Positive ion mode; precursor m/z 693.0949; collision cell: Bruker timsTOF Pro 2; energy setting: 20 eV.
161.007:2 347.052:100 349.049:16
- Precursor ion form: [2M+H]+
- Which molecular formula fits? C16H14N2O3S2
